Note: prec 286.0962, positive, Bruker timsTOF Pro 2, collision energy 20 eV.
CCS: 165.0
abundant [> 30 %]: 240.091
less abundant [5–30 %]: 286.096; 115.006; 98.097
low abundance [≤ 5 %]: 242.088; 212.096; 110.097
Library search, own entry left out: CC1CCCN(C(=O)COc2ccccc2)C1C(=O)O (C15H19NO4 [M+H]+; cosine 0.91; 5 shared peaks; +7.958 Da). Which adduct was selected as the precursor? [M+H]+. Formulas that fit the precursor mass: C12H16ClN3O3 (+3.2 ppm), C10H20FNO3S2 (+7.2 ppm), C9H20ClN3O3S (-8.7 ppm); 29 CHNOPSFCl formulas within 10 ppm. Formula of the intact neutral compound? C12H16ClN3O3. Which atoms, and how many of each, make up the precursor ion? C12H17ClN3O3+. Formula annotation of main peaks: 240.091 C11H15ClN3O+, 115.006 C4H4ClN2+, 98.097 C6H12N+. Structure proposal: CC1(C)CCN(C(=O)Cn2cc(Cl)cn2)C1C(=O)O.
